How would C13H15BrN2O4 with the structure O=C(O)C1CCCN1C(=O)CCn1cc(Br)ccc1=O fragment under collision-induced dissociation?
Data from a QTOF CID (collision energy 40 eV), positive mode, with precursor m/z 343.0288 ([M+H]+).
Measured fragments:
124.0772(1.00)
173.9554(0.90)
70.0657(0.40)
227.9660(0.27)
170.0847(0.13)
170.0807(0.07)
CCS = 166.2
